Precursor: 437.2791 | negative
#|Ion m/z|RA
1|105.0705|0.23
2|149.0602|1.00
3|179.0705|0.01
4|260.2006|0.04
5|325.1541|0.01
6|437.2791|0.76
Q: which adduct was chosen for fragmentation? [M-H]-. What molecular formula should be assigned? C27H38N2O3. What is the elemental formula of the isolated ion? C27H37N2O3-. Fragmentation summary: 260.2006 C17H26NO-, 149.0602 C9H9O2-, 105.0705 C8H9-. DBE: 10. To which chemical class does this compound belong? Benzenoids > Benzene and substituted derivatives > Benzoic acids and derivatives. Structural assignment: CCCC(N(NC(=O)c1cccc(OC)c1CC)C(=O)c1cc(C)cc(C)c1)C(C)(C)C. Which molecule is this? Veledimex. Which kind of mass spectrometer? Orbitrap ID-X. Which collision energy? merged NCE 20/30/60.
